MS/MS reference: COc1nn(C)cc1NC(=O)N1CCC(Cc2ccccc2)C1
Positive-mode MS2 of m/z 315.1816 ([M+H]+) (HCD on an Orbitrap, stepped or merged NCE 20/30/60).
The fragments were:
strong (>30%): 91.0539 [C7H7+] 162.1278 [C11H16N+] 315.1818 [C17H23N4O2+]
medium (5-30%): 95.0237 [C4H3N2O+] 105.0695 [C8H9+] 113.0344 117.0696 [C9H9+] 145.1012 [C11H13+] 165.1024 188.1073 [C12H14NO+]
weak (<5%): 115.0539 [C9H7+] 120.0442 126.0659 [C5H8N3O+] 128.0618 [C10H8+] 130.0774 [C10H10+] 138.0915 143.0855 [C11H11+] 154.0612 [C6H8N3O2+] 166.0863
